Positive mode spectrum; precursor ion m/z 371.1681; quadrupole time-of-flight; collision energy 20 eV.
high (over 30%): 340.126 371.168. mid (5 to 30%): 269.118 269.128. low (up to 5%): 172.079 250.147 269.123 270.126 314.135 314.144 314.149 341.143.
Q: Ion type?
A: [M+Na]+
Q: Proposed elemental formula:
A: C17H24N4O4
Q: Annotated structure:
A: C1CN(C(=O)c2cccc(NCC(=O)NC(=O)NC)c2)CCC1CO
